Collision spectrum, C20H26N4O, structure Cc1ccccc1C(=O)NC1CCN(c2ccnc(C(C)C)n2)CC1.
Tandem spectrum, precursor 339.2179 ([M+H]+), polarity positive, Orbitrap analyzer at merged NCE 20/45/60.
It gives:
339.2188;0.39 / 204.1496;0.07 / 150.1024;0.25 / 139.0864;0.08 / 119.0488;1.00 /
109.0645;0.08 / 91.0539;0.20 / 81.0444;0.04
